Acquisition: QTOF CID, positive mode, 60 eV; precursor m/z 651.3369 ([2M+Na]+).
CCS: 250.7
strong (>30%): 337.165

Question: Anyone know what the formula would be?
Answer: C17H22N4O2
